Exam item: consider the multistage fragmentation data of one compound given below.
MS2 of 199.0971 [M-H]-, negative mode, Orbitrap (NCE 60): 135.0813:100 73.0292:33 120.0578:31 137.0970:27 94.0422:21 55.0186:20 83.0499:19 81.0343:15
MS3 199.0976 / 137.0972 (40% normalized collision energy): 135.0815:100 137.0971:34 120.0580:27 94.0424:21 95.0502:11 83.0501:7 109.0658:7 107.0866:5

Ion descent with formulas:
C10H15O4-, minus CH2O3 gives C9H13O-
1. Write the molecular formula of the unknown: C10H16O4
2. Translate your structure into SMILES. CC(CC=CCC(C)C(=O)O)C(=O)O
